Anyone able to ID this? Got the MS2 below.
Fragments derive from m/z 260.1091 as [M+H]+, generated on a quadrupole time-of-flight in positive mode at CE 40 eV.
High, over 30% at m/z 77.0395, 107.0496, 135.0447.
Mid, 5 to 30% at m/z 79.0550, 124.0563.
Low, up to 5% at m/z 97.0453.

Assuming [M+H]+, subtracting the adduct gives 260.1091 - 1.0073 = 259.1018 Da for the neutral.
Elemental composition C15H14FNO2 (+3.7 ppm, RDBE 9), picked from 16 formulas within 10 ppm.
MS2 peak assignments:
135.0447 C8H7O2+, loss of C7H8FN
124.0563 C7H7FN+, loss of C8H8O2
107.0496 C7H7O+, loss of C8H8FNO
97.0453 C6H6F+, loss of C9H9NO2
Fragment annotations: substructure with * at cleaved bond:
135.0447 *C(=O)c1cc(C)cc(O)c1
124.0563 *Nc1ccc(C)c(F)c1
107.0496 *c1cc(C)cc(O)c1
97.0453 *c1ccc(*)c(F)c1
On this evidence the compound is N-(3-fluoro-4-methylphenyl)-3-hydroxy-5-methylbenzamide (C15H14FNO2), SMILES Cc1cc(O)cc(C(=O)Nc2ccc(C)c(F)c2)c1.
